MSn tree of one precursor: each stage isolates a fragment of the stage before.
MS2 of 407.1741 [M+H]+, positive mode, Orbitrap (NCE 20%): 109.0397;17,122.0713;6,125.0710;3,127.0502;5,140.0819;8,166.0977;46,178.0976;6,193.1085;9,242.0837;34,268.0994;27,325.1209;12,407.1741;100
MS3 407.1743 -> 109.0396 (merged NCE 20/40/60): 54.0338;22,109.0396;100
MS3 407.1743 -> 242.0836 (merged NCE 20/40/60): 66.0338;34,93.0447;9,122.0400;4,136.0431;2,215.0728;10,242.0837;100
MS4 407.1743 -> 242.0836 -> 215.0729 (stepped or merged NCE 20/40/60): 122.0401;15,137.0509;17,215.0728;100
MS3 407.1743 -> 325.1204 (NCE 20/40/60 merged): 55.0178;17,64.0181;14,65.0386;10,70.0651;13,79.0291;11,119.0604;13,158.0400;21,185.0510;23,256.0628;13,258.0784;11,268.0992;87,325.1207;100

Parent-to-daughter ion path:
C20H20FN8O+ -(C15H15FN6)-> C5H5N2O+
C20H20FN8O+ -(C8H11N3O)-> C12H9FN5+ -(CHN)-> C11H8FN4+
C20H20FN8O+ -(C4H6N2)-> C16H14FN6O+
Q: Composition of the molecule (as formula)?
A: C20H19FN8O
Q: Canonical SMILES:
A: c1ccc(-c2nnc3ccc(N4CC(N(C)C(=O)c5ccn(C)n5)C4)nn23)cc1F
